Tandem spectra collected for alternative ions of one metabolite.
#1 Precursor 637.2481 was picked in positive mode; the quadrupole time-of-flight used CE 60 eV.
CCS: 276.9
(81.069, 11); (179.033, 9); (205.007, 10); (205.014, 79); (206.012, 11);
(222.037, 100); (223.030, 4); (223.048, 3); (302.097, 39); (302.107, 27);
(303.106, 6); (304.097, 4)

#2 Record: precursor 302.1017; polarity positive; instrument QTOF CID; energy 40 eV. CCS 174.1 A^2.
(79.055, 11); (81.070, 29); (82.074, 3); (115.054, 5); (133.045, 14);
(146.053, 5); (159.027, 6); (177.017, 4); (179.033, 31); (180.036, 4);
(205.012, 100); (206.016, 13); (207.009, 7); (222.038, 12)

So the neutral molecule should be 318.1204 from 637.2481 as [2M+H]+, 318.1210 from 302.1017 as [M+H-NH3]+.
Question: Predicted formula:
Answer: C17H19FN2OS
Question: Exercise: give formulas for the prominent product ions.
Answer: from the [M+H-NH3]+ precursor, 222.038 C11H9FNOS+; 205.012 C11H6FOS+; 179.033 C10H8FS+; 81.070 C6H9+; 79.055 C6H7+
Question: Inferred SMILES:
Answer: NC1CCC(NC(=O)c2cc(-c3ccc(F)cc3)cs2)CC1
Question: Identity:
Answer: N-(4-aminocyclohexyl)-4-(4-fluorophenyl)thiophene-2-carboxamide
